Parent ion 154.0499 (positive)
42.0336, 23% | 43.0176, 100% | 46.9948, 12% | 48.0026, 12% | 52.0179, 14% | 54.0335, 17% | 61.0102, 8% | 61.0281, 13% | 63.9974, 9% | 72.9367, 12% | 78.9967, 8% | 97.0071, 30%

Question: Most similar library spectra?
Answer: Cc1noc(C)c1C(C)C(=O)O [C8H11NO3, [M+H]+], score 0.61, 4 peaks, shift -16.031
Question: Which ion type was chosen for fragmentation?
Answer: [M+H-H2O]+
Question: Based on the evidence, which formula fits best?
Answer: C7H9NO4
Question: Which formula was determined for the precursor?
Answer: C7H8NO3+
Question: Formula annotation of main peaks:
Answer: 54.0335 C3H4N+; 52.0179 C3H2N+; 43.0176 C2H3O+
Question: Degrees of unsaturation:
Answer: 4
Question: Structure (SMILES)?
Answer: CCOc1oc(C)nc1C(=O)O
Question: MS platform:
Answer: Orbitrap ID-X
Question: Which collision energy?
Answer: NCE 60
